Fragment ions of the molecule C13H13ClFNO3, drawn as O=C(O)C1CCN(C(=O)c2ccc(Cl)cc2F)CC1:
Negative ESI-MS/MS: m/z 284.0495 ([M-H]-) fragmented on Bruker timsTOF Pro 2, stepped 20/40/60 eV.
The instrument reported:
284.0504 Th, 100.0 | 240.0595 Th, 6.8 | 128.9912 Th, 79.7 | 108.9858 Th, 31.7
Ion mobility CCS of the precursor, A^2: 168.5
